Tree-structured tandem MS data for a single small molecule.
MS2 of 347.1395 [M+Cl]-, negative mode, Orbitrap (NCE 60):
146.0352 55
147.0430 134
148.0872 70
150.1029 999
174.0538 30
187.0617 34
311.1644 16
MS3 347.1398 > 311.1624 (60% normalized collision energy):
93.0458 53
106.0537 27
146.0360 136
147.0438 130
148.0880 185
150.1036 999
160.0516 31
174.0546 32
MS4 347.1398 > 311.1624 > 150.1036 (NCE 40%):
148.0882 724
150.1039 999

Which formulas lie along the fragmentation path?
C16H20ClN6O- -(ClH)-> C16H19N6O- -(C8H7N3O)-> C8H12N3-
Neutral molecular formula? C16H20N6O
Structural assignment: COc1ccc2[nH]c(CN3CCC(c4ncc[nH]4)CC3)nc2n1
